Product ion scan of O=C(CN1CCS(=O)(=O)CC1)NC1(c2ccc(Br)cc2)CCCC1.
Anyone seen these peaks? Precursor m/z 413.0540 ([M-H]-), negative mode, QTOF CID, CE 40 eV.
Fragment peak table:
349.092/71 [C17H22BrN2O-]
321.061/347 [C15H18BrN2O-]
307.046/94 [C14H16BrN2O-]
295.045/999 [C13H16BrN2O-]
264.000/31
239.154/23 [C16H19N2-]
193.134/22 [C11H17N2O-]
189.070/23 [C7H13N2O2S-]
139.086/137 [C7H11N2O-]
105.003/31 [C3H5O2S-]
78.987/40 [CH3O2S-]
78.918/160 [Br-]
CCS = 187.8
